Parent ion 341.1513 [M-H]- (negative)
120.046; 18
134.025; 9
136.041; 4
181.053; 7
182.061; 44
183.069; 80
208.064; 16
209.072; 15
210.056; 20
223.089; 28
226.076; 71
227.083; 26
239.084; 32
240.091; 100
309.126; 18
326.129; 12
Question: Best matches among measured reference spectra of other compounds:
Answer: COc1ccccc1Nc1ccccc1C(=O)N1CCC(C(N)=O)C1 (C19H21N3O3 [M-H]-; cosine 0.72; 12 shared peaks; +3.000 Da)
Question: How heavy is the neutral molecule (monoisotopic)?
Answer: 342.1580
Question: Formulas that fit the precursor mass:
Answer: C19H22N2O4 (+1.8 ppm), C18H27ClO4 (-3.5 ppm), C13H23N6O3P (+4.8 ppm), C14H28F2N2OS2 (-7.4 ppm); 55 CHNOPSFCl formulas within 10 ppm
Question: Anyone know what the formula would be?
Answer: C19H22N2O4
Question: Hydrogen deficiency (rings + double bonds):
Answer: 10
Question: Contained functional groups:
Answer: amide; alcohol; methoxy; aniline nitrogen; benzene ring
Question: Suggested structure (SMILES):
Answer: c1(C(=O)NCC2(O)CCOC2)ccccc1Nc1ccccc1OC
Question: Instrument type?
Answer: Bruker timsTOF Pro 2
Question: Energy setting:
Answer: 40 eV
Question: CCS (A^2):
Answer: 183.0
